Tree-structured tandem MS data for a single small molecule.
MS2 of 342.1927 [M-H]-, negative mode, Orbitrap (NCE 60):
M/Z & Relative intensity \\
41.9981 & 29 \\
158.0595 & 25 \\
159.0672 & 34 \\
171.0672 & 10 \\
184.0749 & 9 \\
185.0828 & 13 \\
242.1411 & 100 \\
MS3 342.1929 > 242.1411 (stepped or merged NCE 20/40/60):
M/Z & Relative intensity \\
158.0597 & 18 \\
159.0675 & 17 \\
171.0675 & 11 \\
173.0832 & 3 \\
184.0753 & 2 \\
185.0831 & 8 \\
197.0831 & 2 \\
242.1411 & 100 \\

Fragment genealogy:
C18H24N5O2- -(C5H8O2)-> C13H16N5-
Question: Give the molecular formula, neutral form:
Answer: C18H25N5O2
Question: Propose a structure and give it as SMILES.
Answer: n1[nH]c(-c2ccncc2)cc1N1CCCN(C(=O)OC(C)(C)C)CC1
